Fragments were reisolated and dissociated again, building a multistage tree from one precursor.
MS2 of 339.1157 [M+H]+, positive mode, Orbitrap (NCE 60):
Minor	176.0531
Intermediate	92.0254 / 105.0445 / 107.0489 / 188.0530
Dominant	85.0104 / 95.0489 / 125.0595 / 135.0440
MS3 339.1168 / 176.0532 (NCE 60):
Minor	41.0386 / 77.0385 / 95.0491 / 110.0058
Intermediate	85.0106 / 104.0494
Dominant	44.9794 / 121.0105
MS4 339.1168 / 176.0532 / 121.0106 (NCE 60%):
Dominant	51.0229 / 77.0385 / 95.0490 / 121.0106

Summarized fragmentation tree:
C19H19N2O2S+, minus C9H9NO2 gives C10H10NS+, minus C3H5N gives C7H5S+
- So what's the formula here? C19H18N2O2S
- Based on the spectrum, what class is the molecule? Benzenoids / Benzene and substituted derivatives
- Resolved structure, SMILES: COc1cccc(C(=O)NCCc2csc(-c3ccccc3)n2)c1
